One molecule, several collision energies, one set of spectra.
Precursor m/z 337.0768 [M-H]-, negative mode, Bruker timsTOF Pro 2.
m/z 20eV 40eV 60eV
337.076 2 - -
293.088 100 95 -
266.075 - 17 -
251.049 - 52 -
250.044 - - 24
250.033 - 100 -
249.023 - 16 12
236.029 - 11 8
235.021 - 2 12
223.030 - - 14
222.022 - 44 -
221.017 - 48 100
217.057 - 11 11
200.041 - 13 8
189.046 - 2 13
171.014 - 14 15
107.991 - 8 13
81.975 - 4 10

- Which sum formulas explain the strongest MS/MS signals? 293.088 C16H13N4S-, 266.075 C15H12N3S-, 250.044 C14H8N3S-, 249.023 C13H5N4S-, 236.029 C13H6N3S-, 107.991 C5H2NS-
- Which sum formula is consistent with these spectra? C17H14N4O2S
- Top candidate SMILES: n1cc2c(C(=O)O)cc(C=Cc3cc(C#N)cs3)nc2n1C(C)C
